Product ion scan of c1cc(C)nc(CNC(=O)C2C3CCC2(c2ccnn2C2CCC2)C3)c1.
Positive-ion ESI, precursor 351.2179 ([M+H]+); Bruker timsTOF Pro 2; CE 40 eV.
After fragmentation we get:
106.0657  81
123.0918  57
131.0606  22
133.0762  100
145.0762  20
147.0919  60
159.0925  21
171.0916  29
175.0863  34
185.1084  22
187.1234  43
229.1346  17
CCS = 266.6
